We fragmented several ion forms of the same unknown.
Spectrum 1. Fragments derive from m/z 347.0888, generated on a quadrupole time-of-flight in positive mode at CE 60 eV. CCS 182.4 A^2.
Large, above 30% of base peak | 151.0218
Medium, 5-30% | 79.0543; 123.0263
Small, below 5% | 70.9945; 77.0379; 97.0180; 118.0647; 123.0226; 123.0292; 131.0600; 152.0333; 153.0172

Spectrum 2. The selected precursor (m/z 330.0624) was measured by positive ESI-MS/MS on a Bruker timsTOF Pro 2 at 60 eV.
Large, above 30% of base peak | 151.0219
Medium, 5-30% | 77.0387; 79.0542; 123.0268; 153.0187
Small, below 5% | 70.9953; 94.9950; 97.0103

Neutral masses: 346.0815 from 347.0888 as [M+H]+, 346.0817 from 330.0624 as [M+H-NH3]+.
formula	C17H18N2O2S2
fragments	from the [M+H]+ precursor, 151.0218 C8H7OS+, 123.0263 C7H7S+
smiles	NC(=O)c1c(NC(=O)c2cc3c(s2)CCC3)sc2c1CCCC2
